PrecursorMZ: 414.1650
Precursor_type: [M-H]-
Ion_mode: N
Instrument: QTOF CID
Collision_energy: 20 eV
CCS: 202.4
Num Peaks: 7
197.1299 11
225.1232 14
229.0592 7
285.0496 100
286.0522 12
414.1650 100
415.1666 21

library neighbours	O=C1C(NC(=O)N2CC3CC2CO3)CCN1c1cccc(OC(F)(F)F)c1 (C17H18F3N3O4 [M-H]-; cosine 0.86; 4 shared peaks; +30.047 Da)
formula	C19H24F3N3O4
name	2-ethyl-6-methyl-N-{2-oxo-1-[3-(trifluoromethoxy)phenyl]pyrrolidin-3-yl}morpholine-4-carboxamide
smiles	CCC1CN(C(=O)NC2CCN(c3cccc(OC(F)(F)F)c3)C2=O)CC(C)O1
